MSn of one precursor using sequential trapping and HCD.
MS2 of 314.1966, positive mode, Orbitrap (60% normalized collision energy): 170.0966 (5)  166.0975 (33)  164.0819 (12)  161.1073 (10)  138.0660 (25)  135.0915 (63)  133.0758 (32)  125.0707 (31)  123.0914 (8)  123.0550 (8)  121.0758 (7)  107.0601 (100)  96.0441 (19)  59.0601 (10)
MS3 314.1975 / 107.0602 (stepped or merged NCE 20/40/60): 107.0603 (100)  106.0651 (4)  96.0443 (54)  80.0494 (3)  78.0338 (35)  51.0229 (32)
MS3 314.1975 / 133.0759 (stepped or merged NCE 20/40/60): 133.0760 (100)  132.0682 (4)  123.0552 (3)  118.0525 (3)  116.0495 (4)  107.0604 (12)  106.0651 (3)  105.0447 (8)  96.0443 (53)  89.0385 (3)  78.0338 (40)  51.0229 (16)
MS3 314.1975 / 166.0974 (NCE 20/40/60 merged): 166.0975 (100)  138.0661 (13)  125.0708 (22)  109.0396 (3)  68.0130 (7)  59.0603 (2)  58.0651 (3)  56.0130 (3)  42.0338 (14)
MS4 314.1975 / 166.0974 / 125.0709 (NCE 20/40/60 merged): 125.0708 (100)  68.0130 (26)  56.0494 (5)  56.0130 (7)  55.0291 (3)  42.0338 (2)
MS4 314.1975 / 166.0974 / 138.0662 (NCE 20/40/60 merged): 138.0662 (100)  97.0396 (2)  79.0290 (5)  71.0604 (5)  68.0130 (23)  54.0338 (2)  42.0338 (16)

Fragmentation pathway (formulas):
C17H24N5O+, minus C11H17N3O gives C6H7N2+
C17H24N5O+, minus C9H15N3O gives C8H9N2+
C17H24N5O+, minus C9H12N2 gives C8H12N3O+, minus C2H3N gives C6H9N2O+
C17H24N5O+, minus C9H12N2 gives C8H12N3O+, minus C2H4 gives C6H8N3O+
{"adduct": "[M+H]+", "formula": "C17H23N5O", "smiles": "CCOc1cc(N2CCCN(c3ccccn3)CC2)nc(C)n1", "name": "1-(6-ethoxy-2-methylpyrimidin-4-yl)-4-(pyridin-2-yl)-1,4-diazepane"}
